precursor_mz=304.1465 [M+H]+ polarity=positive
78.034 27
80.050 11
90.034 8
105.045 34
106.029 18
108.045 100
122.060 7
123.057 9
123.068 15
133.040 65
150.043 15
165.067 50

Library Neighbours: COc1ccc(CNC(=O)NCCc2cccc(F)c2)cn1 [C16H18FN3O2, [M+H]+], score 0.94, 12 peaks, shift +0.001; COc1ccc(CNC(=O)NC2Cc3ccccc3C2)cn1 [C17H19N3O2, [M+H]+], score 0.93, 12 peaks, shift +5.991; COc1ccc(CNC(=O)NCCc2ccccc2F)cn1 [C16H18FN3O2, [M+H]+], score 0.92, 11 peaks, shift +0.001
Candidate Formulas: C17H22NO2P (+1.3 ppm), C7H20F2N7O2P (+2.7 ppm), C16H18FN3O2 (+3.0 ppm), C11H19ClFN7 (+5.9 ppm), C14H26NO2PS (-9.8 ppm); 28 CHNOPSFCl formulas within 10 ppm
Formula: C16H18FN3O2
Fragments: 165.067 C8H9N2O2+, 133.040 C7H5N2O+, 105.045 C6H5N2+
Smiles: COc1ccc(CNC(=O)NCCc2ccc(F)cc2)cn1
Instrument: Bruker timsTOF Pro 2
Collision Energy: 60 eV
Ccs: 161.6
